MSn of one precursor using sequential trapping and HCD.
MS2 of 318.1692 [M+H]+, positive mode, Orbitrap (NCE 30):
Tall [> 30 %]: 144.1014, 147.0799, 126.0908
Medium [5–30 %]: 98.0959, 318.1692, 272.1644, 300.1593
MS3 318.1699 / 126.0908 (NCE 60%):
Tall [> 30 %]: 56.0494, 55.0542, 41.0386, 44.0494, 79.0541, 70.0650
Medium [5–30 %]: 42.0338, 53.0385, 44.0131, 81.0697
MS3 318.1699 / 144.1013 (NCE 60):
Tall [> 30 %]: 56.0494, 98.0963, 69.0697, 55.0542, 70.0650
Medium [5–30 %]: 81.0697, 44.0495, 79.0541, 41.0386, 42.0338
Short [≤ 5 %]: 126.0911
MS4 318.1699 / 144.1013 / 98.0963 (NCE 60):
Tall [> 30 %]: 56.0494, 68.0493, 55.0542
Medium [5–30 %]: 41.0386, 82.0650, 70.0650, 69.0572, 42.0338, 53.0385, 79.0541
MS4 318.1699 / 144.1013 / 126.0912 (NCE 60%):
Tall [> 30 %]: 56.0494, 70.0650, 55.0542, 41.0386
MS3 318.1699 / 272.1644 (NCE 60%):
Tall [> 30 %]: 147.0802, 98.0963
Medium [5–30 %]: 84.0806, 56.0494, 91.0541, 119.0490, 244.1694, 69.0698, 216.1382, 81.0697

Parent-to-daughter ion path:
C18H24NO4+, minus C11H12O3 gives C7H12NO+
C18H24NO4+, minus C11H10O2 gives C7H14NO2+, minus CH2O2 gives C6H12N+
C18H24NO4+, minus C11H10O2 gives C7H14NO2+, minus H2O gives C7H12NO+
C18H24NO4+, minus CH2O2 gives C17H22NO2+
FORMULA	C18H23NO4
SMILES	CC1CC(C(=O)O)CN(C(=O)Cc2ccc3c(c2)CCCO3)C1
